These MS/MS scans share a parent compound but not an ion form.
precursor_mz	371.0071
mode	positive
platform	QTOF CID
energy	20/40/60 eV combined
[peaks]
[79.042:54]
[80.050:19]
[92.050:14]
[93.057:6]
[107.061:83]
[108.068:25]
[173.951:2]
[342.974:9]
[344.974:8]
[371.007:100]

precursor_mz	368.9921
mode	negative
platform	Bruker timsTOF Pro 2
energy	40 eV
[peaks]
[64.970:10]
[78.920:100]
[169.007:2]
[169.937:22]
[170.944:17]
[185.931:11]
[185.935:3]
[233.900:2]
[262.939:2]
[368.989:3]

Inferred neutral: 369.9998 from 371.0071 as [M+H]+, 369.9994 from 368.9921 as [M-H]-
1. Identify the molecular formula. C14H15BrN2O3S
2. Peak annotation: from the [M+H]+ precursor, 108.068 C6H8N2+, 107.061 C6H7N2+, 92.050 C6H6N+, 80.050 C5H6N+, 79.042 C5H5N+
3. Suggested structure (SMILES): CCOc1cc(S(=O)(=O)NCc2cccnc2)ccc1Br
